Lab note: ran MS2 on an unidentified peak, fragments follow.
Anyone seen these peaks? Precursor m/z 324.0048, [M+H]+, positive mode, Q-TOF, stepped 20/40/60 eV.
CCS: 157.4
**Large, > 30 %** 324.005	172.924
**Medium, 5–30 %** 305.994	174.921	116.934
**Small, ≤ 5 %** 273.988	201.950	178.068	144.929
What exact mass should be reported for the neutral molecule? 322.9969. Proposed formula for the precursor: C11H13BrF2NO3+. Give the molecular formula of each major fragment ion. 305.994 C11H11BrF2NO2+, 172.924 C5H2BrO2+, 116.934 C3H2Br+. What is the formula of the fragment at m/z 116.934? C3H2Br+. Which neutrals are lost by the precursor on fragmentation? H2O (water) to 305.994. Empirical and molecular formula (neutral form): C11H12BrF2NO3. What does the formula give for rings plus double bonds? 5. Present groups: amide; alcohol; piperidine; furan; aryl bromide. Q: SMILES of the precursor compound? O=C(c1ccc(Br)o1)N1CCC(F)(F)C(CO)C1.
